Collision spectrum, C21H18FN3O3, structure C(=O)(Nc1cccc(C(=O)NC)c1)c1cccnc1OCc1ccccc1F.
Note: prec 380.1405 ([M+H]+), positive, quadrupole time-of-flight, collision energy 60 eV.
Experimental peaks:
strong (>30%): 109.045 122.024
medium (5-30%): 83.030 94.029 106.065
weak (<5%): 170.061 183.061 185.069
Ion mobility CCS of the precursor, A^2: 194.2
